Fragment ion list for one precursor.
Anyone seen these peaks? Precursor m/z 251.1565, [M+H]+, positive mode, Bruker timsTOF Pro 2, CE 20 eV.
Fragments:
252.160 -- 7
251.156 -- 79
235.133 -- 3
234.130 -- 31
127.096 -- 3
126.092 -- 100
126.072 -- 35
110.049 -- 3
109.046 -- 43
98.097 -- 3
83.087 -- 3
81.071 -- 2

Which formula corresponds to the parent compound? C14H19FN2O. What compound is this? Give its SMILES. C(NC(=O)C1CCCC(N)C1)c1cccc(F)c1.
